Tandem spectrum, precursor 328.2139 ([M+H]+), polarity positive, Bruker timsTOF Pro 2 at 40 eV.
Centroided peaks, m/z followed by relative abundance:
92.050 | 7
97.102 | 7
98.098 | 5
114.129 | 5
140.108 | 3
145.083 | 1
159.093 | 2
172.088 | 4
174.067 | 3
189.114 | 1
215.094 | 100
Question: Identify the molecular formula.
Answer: C18H25N5O
Question: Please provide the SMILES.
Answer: Cc1ccnc(-n2nc(C)cc2NC(=O)N2CC(C)CC2(C)C)c1
